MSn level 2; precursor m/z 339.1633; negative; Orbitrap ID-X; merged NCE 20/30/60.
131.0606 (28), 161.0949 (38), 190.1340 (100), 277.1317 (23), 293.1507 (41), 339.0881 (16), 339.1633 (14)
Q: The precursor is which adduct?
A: [M-H]-
Q: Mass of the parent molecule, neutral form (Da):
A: 340.1722
Q: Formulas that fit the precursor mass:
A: C16H22F2N4O2 (-1.5 ppm), C15H29FO5S (-4.1 ppm), C19H24N4S (-4.7 ppm), C13H23F3N4O3 (-4.8 ppm); 22 CHNOPSFCl formulas within 5 ppm
Q: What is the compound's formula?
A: C19H24N4S
Q: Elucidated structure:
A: CCN(CC)c1ccc(C=NNC(=S)Nc2cccc(C)c2)cc1
